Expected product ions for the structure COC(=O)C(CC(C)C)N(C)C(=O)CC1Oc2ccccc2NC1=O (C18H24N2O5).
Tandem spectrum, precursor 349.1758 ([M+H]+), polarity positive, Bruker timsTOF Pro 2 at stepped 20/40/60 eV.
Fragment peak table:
-----
93.0345 ... 4 = C6H5O+
100.1132 ... 82 = C6H14N+
120.0454 ... 100 = C7H6NO+
148.0403 ... 91 = C8H6NO2+
160.1342 ... 30 = C8H18NO2+
190.0508 ... 54 = C10H8NO3+
289.1560 ... 3 = C16H21N2O3+
317.1508 ... 33 = C17H21N2O4+
349.1775 ... 3 = C18H25N2O5+
-----
Collision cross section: 185.7
